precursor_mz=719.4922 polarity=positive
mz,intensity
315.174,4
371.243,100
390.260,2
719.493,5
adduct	[2M+Na]+
neutral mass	348.2525
formula	C19H32N4O2
instrument	Bruker timsTOF Pro 2
collision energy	20/40/60 eV combined
ccs	281.6
